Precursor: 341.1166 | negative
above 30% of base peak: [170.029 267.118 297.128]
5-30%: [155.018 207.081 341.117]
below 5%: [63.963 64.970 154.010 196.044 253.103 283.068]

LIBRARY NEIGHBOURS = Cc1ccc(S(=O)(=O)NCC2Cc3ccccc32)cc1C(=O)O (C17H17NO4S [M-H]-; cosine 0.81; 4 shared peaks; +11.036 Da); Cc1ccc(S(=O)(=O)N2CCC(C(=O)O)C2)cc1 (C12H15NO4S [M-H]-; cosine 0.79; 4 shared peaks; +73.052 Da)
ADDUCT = [M-H]-
CANDIDATE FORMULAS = C15H22N2O5S (-3.1 ppm), C11H15F5N6O (+3.3 ppm), C15H19FN2O6 (+3.4 ppm); 38 CHNOPSFCl formulas within 5 ppm
FORMULA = C15H22N2O5S
PRECURSOR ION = C15H21N2O5S-
FRAGMENTS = 297.128 C14H21N2O3S-; 267.118 C13H19N2O2S-; 170.029 C7H8NO2S-
SMILES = Cc1cc(C(=O)O)ccc1S(=O)(=O)NCCN1CCCOCC1
INSTRUMENT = Orbitrap ID-X
COLLISION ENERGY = NCE 30
